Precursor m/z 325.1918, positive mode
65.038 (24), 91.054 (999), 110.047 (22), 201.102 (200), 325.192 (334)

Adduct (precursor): [M+H]+. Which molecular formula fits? C20H24N2O2. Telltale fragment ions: 91.054 = benzyl/tropylium. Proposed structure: O=C(CCC1CCCC1)Nc1ncccc1OCc1ccccc1. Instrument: Orbitrap ID-X. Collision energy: merged NCE 20/30/60.
